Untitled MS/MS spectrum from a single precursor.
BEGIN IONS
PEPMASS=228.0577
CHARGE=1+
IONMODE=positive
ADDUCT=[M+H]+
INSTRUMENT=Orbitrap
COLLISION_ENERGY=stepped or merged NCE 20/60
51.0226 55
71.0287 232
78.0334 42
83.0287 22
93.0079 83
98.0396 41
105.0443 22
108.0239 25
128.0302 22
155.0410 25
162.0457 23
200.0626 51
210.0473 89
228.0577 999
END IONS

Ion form [M+H]+; neutral M computed as 228.0577 - 1.0073 = 227.0504.
Neutral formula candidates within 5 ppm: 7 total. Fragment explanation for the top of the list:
C9H7F2N3O2 -0.9 ppm, 100%
C10H11FNO2P -3.2 ppm, 83%
C11H11ClFNO -3.9 ppm, 76%
Top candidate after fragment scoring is C9H7F2N3O2 at -0.9 ppm with RDBE 7.
So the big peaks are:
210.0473 C9H6F2N3O+, loss of water (H2O)
200.0626 C8H8F2N3O+, loss of carbon monoxide (CO)
The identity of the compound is C(F)(F)c1cc(C)nc2c(C(=O)O)cnn12, formula C9H7F2N3O2.
